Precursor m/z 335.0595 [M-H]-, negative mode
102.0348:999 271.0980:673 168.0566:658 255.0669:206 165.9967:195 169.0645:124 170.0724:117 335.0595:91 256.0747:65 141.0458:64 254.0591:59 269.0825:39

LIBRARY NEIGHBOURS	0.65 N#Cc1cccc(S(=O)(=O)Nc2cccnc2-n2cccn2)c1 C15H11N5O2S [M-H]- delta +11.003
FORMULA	C17H12N4O2S
FRAGMENTS	170.0724 C10H8N3-; 169.0645 C10H7N3-; 168.0566 C10H6N3-; 165.9967 C7H4NO2S-; 141.0458 C9H5N2-; 102.0348 C7H4N-
CLASS	Benzene and substituted derivatives / Sulfanilides
GROUPS	aniline nitrogen; nitrile; sulfonamide; benzene ring; indole
SMILES	Cc1ccc(NS(=O)(=O)c2cccc(C#N)c2)c2[nH]cc(C#N)c12
INSTRUMENT	Orbitrap ID-X, MSn scans merged into one pseudo-MS2
COLLISION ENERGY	merged NCE 20/30/40/60
